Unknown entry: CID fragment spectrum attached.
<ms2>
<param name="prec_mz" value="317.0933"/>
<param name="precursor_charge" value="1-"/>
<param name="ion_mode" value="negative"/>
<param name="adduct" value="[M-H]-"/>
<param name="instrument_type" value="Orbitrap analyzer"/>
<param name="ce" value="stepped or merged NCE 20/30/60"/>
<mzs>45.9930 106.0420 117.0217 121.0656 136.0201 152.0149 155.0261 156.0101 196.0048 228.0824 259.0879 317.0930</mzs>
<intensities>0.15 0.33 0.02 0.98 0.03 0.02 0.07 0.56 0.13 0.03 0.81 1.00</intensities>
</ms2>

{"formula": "C16H15FN2O4", "smiles": "CCc1ccc(OCC(=O)Nc2ccc(F)c([N+](=O)[O-])c2)cc1"}
